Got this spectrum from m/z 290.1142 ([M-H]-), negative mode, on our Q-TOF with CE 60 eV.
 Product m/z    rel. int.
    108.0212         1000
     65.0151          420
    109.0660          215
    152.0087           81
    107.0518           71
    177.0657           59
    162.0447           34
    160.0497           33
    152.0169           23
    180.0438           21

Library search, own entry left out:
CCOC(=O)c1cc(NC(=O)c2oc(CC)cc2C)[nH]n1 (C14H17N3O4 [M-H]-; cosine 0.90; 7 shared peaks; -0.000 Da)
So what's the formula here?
C14H17N3O4
Which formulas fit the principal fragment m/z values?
109.0660 C7H9O-; 108.0212 C4H2N3O-; 65.0151 C3HN2-
What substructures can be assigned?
ester, amide, furan, pyrazole
Putative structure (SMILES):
CCOC(=O)c1cc(NC(=O)c2cc(C)c(CC)o2)[nH]n1
